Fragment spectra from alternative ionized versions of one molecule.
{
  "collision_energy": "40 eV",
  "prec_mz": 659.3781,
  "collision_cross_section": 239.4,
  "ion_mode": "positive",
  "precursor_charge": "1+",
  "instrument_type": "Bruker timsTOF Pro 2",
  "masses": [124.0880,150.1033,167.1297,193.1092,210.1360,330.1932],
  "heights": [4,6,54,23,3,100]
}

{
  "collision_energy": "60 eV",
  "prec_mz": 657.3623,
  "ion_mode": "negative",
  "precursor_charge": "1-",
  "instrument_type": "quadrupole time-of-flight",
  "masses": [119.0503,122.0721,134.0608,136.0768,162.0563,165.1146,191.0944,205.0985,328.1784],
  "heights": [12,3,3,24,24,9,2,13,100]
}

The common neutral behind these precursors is 329.1854 from 659.3781 as [2M+H]+; 329.1848 from 657.3623 as [2M-H]-.
Formula: C17H23N5O2
Fragments: from the [2M+H]+ precursor, 330.1932 C17H24N5O2+, 193.1092 C9H13N4O+, 167.1297 C8H15N4+, 150.1033 C8H12N3+, 124.0880 C6H10N3+
Smiles: CC(NC(=O)NC(C)c1nnc2n1CCCC2)c1cccc(O)c1
